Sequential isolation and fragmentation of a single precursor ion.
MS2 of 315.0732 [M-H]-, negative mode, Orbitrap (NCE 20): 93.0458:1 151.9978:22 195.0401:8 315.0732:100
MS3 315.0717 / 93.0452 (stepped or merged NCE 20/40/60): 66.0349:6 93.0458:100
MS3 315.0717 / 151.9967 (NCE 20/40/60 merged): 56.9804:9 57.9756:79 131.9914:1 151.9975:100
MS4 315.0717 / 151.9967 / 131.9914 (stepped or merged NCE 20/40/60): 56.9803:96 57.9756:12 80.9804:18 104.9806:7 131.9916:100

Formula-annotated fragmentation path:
C15H12FN4OS-, minus C10H7FN2OS gives C5H5N2-
C15H12FN4OS-, minus C8H9N3O gives C7H3FNS-, minus FH gives C7H2NS-
1. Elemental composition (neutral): C15H13FN4OS
2. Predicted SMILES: CN(CC(=O)Nc1cccnc1)c1nc2c(F)cccc2s1
